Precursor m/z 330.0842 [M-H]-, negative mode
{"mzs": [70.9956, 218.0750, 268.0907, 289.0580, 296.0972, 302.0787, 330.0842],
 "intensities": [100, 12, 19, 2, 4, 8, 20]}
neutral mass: 331.0925
formula: C15H17N5S2
smiles: C1CC(C)Cc2sc3ncnc(NCc4snnc4C)c3c21
instrument: Orbitrap ID-X
collision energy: NCE 30%
